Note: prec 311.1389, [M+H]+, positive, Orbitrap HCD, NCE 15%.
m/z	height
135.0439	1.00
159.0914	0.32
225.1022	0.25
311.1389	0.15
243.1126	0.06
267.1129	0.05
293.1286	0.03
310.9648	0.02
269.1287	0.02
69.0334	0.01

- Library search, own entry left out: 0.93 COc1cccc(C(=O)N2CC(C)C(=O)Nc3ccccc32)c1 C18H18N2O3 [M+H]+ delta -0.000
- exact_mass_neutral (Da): 310.1317
- Neutral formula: C18H18N2O3
- What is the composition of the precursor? C18H19N2O3+
- Structure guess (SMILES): COc1cccc(C(=O)N2c3ccccc3NC(=O)CC2C)c1
